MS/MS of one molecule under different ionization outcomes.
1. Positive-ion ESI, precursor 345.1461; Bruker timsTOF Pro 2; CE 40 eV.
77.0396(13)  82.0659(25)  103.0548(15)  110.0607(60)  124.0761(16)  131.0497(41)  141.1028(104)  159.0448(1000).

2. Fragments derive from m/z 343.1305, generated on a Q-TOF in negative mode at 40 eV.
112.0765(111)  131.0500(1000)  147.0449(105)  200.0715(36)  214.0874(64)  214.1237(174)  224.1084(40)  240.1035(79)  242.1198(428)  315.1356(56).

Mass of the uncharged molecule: 344.1388 from 345.1461 as [M+H]+, 344.1378 from 343.1305 as [M-H]-.
Question: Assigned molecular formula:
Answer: C18H20N2O5
Question: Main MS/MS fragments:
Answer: from the [M-H]- precursor, 242.1198 C15H16NO2-; 214.1237 C14H16NO-; 147.0449 C9H7O2-; 131.0500 C9H7O-; 112.0765 C6H10NO-
Question: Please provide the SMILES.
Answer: c1cc(C)c2occ(C(=O)N3CC(C(=O)NC)CCC3C(=O)O)c2c1
